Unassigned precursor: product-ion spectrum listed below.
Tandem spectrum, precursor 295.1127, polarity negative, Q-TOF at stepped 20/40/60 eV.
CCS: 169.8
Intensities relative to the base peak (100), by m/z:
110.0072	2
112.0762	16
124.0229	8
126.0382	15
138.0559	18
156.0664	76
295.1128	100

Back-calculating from [M-H]-, 295.1127 + 1.0073 yields a neutral mass of 296.1200 Da.
Mass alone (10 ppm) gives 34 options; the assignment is C14H20N2O3S, error +1.7 ppm, RDBE 6.
MS2 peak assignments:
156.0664 C7H10NO3-, loss of C7H9NS
138.0559 C7H8NO2-, loss of C7H11NOS
126.0382 C6H8NS-, loss of C8H11NO3
124.0229 C6H6NS-, loss of C8H13NO3
112.0762 C6H10NO-, loss of C8H9NO2S
Taken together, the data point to rac-(1R,3S)-3-{[2-(5-ethyl-1,3-thiazol-2-yl)ethyl]carbamoyl}cyclopentane-1-carboxylic acid (C14H20N2O3S; CCc1cnc(CCNC(=O)C2CCC(C(=O)O)C2)s1).
